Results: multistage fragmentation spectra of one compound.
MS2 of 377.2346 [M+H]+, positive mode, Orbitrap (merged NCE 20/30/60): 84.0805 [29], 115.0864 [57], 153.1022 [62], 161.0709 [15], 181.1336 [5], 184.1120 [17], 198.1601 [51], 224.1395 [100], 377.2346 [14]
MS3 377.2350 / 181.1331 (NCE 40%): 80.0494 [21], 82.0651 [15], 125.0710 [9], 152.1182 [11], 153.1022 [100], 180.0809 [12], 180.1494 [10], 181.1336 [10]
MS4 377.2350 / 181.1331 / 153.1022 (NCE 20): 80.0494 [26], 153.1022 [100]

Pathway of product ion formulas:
C20H30FN4O2+, minus C10H13FN2O gives C10H17N2O+, minus C2H4 gives C8H13N2O+
Deduce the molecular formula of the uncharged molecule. C20H29FN4O2
SMILES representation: CCN1CCN(C2CCN(C(=O)NC(C)Cc3ccccc3F)CC2)C1=O
